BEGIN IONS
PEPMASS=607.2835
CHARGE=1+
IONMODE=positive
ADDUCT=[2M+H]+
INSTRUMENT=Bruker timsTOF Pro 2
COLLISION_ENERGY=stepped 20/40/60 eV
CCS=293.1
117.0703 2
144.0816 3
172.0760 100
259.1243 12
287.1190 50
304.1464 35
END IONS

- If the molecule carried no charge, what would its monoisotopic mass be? 303.1383
- Assigned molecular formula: C16H18FN3O2
- What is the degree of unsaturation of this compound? 9
- Moieties: amide, benzene ring, indole, pyrrolidine
- Annotated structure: Cc1cc(C)c2cc(C(=O)N3CC(F)CC3C(N)=O)[nH]c2c1
